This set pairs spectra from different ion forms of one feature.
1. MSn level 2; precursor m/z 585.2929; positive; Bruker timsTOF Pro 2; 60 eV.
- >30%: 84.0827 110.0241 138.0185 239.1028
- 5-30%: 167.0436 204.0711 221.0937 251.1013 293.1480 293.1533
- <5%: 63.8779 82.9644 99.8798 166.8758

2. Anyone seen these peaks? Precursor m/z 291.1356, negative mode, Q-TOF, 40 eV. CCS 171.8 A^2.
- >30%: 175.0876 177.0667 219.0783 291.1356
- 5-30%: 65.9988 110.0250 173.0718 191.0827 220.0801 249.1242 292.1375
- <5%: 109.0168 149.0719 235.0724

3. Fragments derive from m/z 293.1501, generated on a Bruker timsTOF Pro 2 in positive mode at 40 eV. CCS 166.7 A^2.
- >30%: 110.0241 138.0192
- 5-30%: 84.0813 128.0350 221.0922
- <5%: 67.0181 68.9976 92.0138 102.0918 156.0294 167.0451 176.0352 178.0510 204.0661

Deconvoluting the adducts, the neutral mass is 292.1428 from 585.2929 as [2M+H]+; 292.1429 from 291.1356 as [M-H]-; 292.1428 from 293.1501 as [M+H]+.
Give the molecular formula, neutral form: C15H20N2O4
For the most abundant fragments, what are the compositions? from the [M-H]- precursor, 219.0783 C11H11N2O3-, 191.0827 C10H11N2O2-, 177.0667 C9H9N2O2-, 175.0876 C10H11N2O-, 110.0250 C5H4NO2-
Structure, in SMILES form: C1CCC(OCC2CC2)CN1C(=O)c1cc(O)cc(O)n1
